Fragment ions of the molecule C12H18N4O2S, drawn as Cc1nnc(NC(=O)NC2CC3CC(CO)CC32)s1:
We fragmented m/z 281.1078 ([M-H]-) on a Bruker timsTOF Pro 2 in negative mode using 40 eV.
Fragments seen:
114.014	100
80.026	6
72.987	25
CCS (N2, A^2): 167.5
